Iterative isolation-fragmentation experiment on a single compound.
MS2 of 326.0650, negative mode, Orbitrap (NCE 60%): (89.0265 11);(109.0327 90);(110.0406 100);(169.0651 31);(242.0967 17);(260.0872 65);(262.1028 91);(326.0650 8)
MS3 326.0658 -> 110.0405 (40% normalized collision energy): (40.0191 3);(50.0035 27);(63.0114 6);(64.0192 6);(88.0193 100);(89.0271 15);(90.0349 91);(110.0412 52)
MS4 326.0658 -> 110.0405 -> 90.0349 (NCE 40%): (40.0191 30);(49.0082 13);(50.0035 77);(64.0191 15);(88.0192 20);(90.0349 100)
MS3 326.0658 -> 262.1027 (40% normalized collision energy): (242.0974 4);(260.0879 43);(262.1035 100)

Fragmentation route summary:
C18H13FNO2S- -(C12H8O2S)-> C6H5FN- -(FH)-> C6H4N-
adduct	[M-H]-
formula	C18H14FNO2S
smiles	O=S(=O)(Nc1cccc(F)c1)c1ccc(-c2ccccc2)cc1
name	N-(3-fluorophenyl)biphenyl-4-sulfonamide
